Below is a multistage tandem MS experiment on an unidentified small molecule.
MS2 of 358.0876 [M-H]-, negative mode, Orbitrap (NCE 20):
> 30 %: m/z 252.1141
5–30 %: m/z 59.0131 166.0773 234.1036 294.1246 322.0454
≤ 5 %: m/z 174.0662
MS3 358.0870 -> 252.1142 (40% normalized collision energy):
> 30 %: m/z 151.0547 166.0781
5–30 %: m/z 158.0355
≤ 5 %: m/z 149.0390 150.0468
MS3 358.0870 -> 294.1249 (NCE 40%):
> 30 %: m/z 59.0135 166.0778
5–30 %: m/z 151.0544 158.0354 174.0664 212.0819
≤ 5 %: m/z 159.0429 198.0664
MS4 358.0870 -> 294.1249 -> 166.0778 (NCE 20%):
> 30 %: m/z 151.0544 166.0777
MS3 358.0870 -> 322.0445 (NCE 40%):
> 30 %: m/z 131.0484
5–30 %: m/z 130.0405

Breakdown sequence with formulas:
C14H17FN3O5S- -(C2H2O3S)-> C12H15FN3O2-
C14H17FN3O5S- -(O2S)-> C14H17FN3O3- -(C6H8O3)-> C8H9FN3-
C14H17FN3O5S- -(H6NO)-> C14H11FN2O4S-
Identify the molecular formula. C14H18FN3O5S. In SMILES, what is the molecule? CC(=O)OC(C)(C)C(=O)Nc1cc2c(cc1F)N(C)S(=O)(=O)N2C.
